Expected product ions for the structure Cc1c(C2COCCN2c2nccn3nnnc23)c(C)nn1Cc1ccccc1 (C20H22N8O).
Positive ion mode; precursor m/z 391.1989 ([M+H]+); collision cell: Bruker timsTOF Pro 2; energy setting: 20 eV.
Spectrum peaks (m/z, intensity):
91.054 392
124.051 40
135.067 231
147.067 58
152.082 551
177.078 265
180.113 39
187.124 405
199.124 59
205.084 141
211.123 37
212.119 76
213.139 49
225.114 42
227.114 91
229.134 135
272.139 158
292.156 36
363.194 999
391.200 239
Collision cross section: 191.8
